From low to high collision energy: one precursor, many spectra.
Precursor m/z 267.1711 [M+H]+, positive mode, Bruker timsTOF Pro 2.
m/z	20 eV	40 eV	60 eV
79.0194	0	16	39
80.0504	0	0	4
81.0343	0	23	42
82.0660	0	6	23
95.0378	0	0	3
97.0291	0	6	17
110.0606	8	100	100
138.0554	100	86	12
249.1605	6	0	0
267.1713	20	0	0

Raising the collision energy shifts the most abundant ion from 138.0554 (C7H8NO2+) to 110.0606 (C6H8NO+).
{"formula": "C14H22N2O3", "smiles": "CNC(=O)c1ccc(CN(C)C2CCCCC2O)o1"}
